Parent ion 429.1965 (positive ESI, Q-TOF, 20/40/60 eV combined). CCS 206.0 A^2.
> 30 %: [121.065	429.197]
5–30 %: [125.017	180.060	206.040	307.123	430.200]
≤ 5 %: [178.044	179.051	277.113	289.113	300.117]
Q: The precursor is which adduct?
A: [M+H]+
Q: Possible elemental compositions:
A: C22H28N4O3S (+2.4 ppm), C25H24F4N2 (+3.9 ppm), C14H27F3N8O2S (-8.8 ppm), C18H28F4N2O5 (-9.8 ppm); 145 CHNOPSFCl formulas within 10 ppm
Q: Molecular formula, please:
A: C22H28N4O3S
Q: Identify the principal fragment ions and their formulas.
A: 289.113 C14H17N4OS+; 277.113 C13H17N4OS+; 206.040 C9H8N3OS+; 180.060 C8H10N3S+; 121.065 C8H9O+
Q: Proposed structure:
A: COc1ccc(CN(C(=O)c2sc(-c3cnn(C)c3)nc2C)C(CO)C(C)C)cc1
